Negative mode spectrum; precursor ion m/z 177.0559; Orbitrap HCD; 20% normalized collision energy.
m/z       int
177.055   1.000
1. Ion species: [M-H]-
2. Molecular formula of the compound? C10H10O3
3. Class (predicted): Cinnamic acids and derivatives
4. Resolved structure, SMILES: O=C(C)C=Cc1ccc(O)c(O)c1
5. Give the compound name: Osmundacetone
